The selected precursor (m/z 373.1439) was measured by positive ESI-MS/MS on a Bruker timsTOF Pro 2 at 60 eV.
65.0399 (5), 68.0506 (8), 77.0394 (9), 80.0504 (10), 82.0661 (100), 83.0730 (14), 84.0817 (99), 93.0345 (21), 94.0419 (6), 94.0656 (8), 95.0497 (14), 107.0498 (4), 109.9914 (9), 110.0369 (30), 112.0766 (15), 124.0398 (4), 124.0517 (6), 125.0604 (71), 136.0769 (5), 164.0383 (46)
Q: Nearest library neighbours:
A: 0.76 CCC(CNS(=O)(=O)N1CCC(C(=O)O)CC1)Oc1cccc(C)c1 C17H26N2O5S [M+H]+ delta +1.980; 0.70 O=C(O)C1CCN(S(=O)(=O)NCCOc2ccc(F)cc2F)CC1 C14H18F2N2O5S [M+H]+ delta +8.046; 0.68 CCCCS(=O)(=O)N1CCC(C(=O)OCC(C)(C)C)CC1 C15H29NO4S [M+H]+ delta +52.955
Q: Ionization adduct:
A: [M+H]+
Q: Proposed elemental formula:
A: C16H24N2O6S
Q: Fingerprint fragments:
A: 84.0817 = tetrahydropyridinium (piperidine type), 77.0394 = phenyl
Q: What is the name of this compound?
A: 1-{[2-(3-methoxyphenoxy)propyl]sulfamoyl}piperidine-4-carboxylic acid
Q: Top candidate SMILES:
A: COc1cccc(OC(C)CNS(=O)(=O)N2CCC(C(=O)O)CC2)c1
